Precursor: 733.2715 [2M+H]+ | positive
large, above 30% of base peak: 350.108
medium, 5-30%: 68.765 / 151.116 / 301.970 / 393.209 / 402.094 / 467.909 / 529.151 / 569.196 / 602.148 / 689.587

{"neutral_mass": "366.1304", "formula": "C17H17F3N4O2", "smiles": "c1cc(C(F)(F)F)cc(C(C)(NC(=O)c2cnn3c2CCC3)C(N)=O)c1", "instrument": "Bruker timsTOF Pro 2", "collision_energy": "20 eV"}
